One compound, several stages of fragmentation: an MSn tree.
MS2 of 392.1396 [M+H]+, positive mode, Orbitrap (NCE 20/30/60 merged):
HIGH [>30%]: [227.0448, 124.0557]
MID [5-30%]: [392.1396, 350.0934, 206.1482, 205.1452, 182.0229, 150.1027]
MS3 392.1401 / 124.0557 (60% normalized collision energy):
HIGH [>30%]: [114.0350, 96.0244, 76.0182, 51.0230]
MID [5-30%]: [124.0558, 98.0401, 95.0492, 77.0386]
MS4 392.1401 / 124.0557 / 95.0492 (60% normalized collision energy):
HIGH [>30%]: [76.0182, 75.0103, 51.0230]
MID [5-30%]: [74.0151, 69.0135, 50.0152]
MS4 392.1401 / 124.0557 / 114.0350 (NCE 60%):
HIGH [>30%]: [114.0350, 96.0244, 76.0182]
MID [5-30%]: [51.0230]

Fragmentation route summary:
C17H20ClFN7O+, minus C10H13ClN6O gives C7H7FN+
1. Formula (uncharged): C17H19ClFN7O
2. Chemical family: Pyrimidines and pyrimidine derivatives
3. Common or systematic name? AZ-23
4. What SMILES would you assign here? CC(C)Oc1cc(Nc2nc(NC(C)c3ccc(F)cn3)ncc2Cl)[nH]n1
